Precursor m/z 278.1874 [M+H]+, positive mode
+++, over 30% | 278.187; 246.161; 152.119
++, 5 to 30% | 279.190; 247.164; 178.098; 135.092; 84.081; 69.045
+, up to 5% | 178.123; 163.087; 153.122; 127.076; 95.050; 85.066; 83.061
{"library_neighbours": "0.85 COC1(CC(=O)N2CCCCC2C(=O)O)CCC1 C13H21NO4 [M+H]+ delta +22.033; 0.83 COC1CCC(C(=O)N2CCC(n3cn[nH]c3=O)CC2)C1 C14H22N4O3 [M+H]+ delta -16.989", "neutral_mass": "277.1790", "formula": "C15H23N3O2", "fragments": "246.161 C14H20N3O+, 178.098 C9H12N3O+, 152.119 C8H14N3+, 84.081 C5H10N+, 69.045 C3H5N2+", "neutral_losses": "CH4O (methanol) to 246.161", "groups": "amide; methoxy; piperidine; imidazole", "smiles": "COC1(CC(=O)N2CCCCC2c2ncc[nH]2)CCC1", "instrument": "Bruker timsTOF Pro 2", "collision_energy": "20 eV"}
